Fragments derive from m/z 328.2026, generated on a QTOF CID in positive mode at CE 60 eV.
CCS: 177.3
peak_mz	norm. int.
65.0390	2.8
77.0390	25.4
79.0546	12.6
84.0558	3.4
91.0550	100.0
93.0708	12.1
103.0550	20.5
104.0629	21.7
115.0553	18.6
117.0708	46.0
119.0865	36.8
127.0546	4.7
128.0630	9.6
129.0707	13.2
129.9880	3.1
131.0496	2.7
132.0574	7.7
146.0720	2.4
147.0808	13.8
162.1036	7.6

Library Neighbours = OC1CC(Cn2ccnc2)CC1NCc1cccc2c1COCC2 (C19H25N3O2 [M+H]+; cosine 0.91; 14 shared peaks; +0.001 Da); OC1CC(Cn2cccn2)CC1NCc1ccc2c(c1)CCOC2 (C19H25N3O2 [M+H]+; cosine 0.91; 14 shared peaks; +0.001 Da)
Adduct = [M+H]+
Neutral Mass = 327.1947
Candidate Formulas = C11H27ClFN7O (+1.1 ppm), C19H25N3O2 (+2.0 ppm), C12H30FN5S2 (+8.1 ppm); 27 CHNOPSFCl formulas within 10 ppm
Formula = C19H25N3O2
Fragments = 119.0865 C9H11+; 117.0708 C9H9+; 91.0550 C7H7+
Diagnostic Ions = 91.0550 = benzyl/tropylium; 77.0390 = phenyl
Rdbe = 9
Smiles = C1(Cn2cccn2)CC(O)C(NCc2cccc3c2COCC3)C1
